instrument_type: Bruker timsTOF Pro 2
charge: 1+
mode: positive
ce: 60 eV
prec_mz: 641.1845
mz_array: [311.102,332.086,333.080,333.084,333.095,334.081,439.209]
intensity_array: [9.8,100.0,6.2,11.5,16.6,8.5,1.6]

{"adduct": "[2M+Na]+", "formula": "C14H19N3OS2", "precursor_ion": "C28H38N6NaO2S4+", "fragments": "332.086 C14H19N3NaOS2+"}
